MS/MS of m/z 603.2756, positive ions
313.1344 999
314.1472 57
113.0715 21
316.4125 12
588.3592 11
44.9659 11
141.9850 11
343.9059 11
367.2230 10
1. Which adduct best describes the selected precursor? [2M+Na]+
2. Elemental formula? C16H19FN2O2
3. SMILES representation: COCC1CCC1NC(=O)Cc1c[nH]c2cc(F)ccc12
4. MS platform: Bruker timsTOF Pro 2
5. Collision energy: 60 eV
6. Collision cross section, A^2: 238.5
